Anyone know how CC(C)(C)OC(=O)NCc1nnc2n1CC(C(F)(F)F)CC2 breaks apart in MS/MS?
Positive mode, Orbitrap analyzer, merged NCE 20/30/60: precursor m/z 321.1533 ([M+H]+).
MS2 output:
265.0904 100 C9H12F3N4O2+
204.0742 53 C8H9F3N3+
192.0742 35 C7H9F3N3+
221.1009 17 C8H12F3N4+
321.1530 7 C13H20F3N4O2+
108.0442 3
247.0800 2 C9H10F3N4O+
